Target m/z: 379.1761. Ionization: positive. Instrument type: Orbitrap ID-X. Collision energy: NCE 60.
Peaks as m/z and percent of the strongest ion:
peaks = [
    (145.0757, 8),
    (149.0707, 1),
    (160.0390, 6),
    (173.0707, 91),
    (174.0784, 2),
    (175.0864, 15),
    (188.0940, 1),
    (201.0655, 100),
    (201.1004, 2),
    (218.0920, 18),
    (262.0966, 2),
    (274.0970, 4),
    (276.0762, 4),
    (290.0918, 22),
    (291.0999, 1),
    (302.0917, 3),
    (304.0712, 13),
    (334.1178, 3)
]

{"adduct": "[M+H]+", "formula": "C21H22N4O3", "smiles": "CCOc1ncc(C)c2c1C(c1ccc(C#N)cc1OC)C(C(N)=O)=C(C)N2", "name": "Finerenone"}
